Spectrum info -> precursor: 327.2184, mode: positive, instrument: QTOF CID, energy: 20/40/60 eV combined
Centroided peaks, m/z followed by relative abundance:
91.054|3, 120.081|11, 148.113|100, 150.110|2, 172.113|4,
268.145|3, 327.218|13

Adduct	[M+H]+
Neutral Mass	326.2107
Candidate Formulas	C19H26N4O (+1.4 ppm), C13H31ClN4O3 (+8.1 ppm), C12H31N4O4P (+8.7 ppm), C16H30N4OS (-8.9 ppm); 21 CHNOPSFCl formulas within 10 ppm
Formula	C19H26N4O
Fragments	172.113 C12H14N+; 148.113 C10H14N+; 120.081 C8H10N+
Diagnostic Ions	91.054 = benzyl/tropylium
Name	2-[ethyl(methyl)amino]-2-phenyl-1-{2-[(1H-pyrazol-1-yl)methyl]pyrrolidin-1-yl}ethan-1-one
Smiles	CCN(C)C(C(=O)N1CCCC1Cn1cccn1)c1ccccc1
